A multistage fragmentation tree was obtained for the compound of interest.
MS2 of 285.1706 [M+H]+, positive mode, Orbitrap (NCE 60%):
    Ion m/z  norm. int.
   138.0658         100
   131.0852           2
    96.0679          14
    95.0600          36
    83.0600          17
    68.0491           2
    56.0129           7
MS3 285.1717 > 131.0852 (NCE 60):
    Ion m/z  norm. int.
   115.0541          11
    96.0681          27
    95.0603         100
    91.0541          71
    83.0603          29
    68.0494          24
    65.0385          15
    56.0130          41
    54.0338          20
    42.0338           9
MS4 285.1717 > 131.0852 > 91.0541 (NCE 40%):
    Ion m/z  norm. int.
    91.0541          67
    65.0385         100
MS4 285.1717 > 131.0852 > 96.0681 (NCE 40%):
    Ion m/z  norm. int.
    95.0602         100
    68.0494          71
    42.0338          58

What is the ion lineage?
C16H21N4O+ -(C6H10N4O)-> C10H11+ -(C3H4)-> C7H7+
- State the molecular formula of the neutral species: C16H20N4O
- Deduced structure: Cn1cncc1CNC(=O)N1CCC(c2ccccc2)C1
